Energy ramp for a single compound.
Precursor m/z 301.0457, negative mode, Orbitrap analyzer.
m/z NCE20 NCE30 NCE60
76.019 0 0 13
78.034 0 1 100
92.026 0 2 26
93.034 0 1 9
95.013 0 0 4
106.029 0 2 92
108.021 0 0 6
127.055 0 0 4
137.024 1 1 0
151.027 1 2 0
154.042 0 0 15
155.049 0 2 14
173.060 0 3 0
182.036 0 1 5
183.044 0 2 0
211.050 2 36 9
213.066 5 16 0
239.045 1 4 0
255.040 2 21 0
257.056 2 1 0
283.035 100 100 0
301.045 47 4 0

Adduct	[M-H]-
Formula	C14H10N2O6
Class	Azobenzenes
Name	Olsalazine
Smiles	c1(N=Nc2ccc(O)c(C(=O)O)c2)ccc(O)c(C(=O)O)c1
